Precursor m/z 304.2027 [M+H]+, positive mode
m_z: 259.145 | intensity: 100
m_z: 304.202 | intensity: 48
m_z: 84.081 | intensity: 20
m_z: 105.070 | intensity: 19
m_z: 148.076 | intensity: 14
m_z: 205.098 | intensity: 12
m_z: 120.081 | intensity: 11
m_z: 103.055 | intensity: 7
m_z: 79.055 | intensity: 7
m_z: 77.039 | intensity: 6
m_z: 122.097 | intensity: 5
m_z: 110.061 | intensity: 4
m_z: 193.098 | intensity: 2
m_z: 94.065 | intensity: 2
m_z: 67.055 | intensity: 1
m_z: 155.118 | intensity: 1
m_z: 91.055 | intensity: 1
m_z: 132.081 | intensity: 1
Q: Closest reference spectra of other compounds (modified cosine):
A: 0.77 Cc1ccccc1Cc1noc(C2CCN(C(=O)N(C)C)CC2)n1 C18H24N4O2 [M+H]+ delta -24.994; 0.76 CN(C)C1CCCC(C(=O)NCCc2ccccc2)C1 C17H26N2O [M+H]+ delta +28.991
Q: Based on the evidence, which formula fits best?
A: C17H25N3O2
Q: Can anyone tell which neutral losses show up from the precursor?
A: C2H7N (dimethylamine or ethylamine) to 259.145
Q: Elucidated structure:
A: CCc1cccc(NC(=O)C(=O)NCC(C2CC2)N(C)C)c1
Q: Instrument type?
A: Bruker timsTOF Pro 2
Q: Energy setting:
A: stepped 20/40/60 eV
Q: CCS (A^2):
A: 184.3
